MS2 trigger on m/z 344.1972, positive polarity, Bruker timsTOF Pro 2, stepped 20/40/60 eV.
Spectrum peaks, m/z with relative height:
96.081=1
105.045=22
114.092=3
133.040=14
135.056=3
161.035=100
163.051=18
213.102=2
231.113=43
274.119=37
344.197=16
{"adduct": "[M+H]+", "neutral_mass": "343.1896", "precursor_ion": "C19H26N3O3+", "fragments": "274.119 C14H16N3O3+; 231.113 C13H15N2O2+; 163.051 C8H7N2O2+; 161.035 C8H5N2O2+; 105.045 C6H5N2+", "formula": "C19H25N3O3", "groups": "amide, benzene ring, pyrrolidine, imidazole", "smiles": "CC(C)(C)Cn1c(=O)[nH]c2cccc(C(=O)N3CCC4(COC4)C3)c21", "name": "1-(2,2-dimethylpropyl)-7-{2-oxa-6-azaspiro[3.4]octane-6-carbonyl}-2,3-dihydro-1H-1,3-benzodiazol-2-one"}
